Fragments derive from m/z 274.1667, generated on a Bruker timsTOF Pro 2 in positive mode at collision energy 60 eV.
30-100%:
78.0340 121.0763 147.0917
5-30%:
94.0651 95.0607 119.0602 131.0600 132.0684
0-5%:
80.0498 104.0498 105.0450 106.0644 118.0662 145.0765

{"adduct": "[M+H]+", "formula": "C14H19N5O", "smiles": "Cc1noc(C(C)N2CCN(c3ccccn3)CC2)n1"}
